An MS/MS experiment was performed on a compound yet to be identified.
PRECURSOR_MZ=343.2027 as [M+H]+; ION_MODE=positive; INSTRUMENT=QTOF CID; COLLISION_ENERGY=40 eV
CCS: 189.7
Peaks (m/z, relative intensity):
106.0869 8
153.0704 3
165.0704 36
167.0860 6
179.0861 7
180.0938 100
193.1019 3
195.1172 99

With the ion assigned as [M+H]+, the free molecule has mass 343.2027 - 1.0073 = 342.1954.
Mass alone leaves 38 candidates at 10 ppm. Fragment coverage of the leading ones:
C20H26N2O3 +3.2 ppm, 100%
C18H23FN6 -4.1 ppm, 97%
C12H30N4O5S +5.1 ppm, 96%
C25H26O -8.6 ppm, 97%
In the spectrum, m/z 106.0869 is attributed to C4H12NO2+ from C20H26N2O3, which C25H26O cannot reproduce.
Record: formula C20H26N2O3; mass accuracy +3.2 ppm; RDBE 9; chosen by fragment support.
Major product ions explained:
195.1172 C15H15+, loss of C5H12N2O3
193.1019 C15H13+, loss of C5H14N2O3
180.0938 C14H12+, loss of C6H15N2O3
179.0861 C14H11+, loss of C6H16N2O3
106.0869 C4H12NO2+, loss of C16H15NO
Note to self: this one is COCC(O)CNC(=O)NC(c1cccc(C)c1)c1cccc(C)c1, C20H26N2O3.
